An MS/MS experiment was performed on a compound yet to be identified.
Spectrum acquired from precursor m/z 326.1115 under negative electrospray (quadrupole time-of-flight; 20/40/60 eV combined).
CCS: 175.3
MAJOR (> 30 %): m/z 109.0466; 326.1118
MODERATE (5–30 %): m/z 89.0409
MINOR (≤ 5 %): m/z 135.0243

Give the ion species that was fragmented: [M-H]-. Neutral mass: 327.1183. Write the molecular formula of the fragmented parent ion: C18H14F2N3O-. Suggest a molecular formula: C18H15F2N3O. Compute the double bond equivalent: 12. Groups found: amide, benzene ring, imidazole, aryl fluoride. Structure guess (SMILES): Cn1cnc(-c2ccc(F)cc2)c1NC(=O)Cc1cccc(F)c1. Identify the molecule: 2-(3-fluorophenyl)-N-[4-(4-fluorophenyl)-1-methyl-1H-imidazol-5-yl]acetamide.
